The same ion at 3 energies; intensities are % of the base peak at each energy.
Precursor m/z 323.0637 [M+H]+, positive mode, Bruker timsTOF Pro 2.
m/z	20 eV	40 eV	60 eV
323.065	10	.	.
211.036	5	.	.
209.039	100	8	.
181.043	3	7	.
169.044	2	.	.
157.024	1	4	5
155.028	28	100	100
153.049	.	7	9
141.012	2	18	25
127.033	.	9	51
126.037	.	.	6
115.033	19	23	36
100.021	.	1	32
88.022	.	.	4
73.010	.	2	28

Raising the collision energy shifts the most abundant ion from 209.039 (C9H9N2O2S+) to 155.028 (C6H7N2OS+).
1. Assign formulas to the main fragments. 209.039 C9H9N2O2S+, 155.028 C6H7N2OS+, 141.012 C5H5N2OS+, 127.033 C5H7N2S+, 115.033 C4H7N2S+, 100.021 C4H6NS+
2. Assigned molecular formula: C13H14N4O2S2
3. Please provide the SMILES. Cc1cnc(NC(=O)C2CC2C(=O)Nc2ncc(C)s2)s1
4. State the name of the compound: (1R,2R)-N1,N2-bis(5-methyl-1,3-thiazol-2-yl)cyclopropane-1,2-dicarboxamide
